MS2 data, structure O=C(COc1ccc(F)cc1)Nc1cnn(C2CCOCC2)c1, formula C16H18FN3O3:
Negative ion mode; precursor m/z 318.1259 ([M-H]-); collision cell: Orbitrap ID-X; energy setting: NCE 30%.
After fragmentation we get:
Mass | Relative intensity
318.127 | 0.071
260.120 | 1.000
203.099 | 0.054
175.055 | 0.056
151.019 | 0.022
111.025 | 0.476
